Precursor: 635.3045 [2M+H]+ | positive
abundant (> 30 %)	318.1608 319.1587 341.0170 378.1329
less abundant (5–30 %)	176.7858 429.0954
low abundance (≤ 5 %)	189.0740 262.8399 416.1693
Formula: C15H19N5O3
Precursor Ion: C30H39N10O6+
Instrument: Bruker timsTOF Pro 2
Collision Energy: 40 eV
Ccs: 237.6
